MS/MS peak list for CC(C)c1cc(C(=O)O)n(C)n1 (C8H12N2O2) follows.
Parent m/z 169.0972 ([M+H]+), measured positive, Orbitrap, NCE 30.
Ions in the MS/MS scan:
41.039 -> 10 C3H5+, 42.034 -> 4, 43.054 -> 14 C3H7+, 56.049 -> 6, 83.060 -> 51 C4H7N2+, 95.024 -> 4 C4H3N2O+, 109.039 -> 5 C5H5N2O+, 113.034 -> 2 C4H5N2O2+, 123.091 -> 4 C7H11N2+, 127.050 -> 100 C5H7N2O2+, 169.097 -> 72 C8H13N2O2+
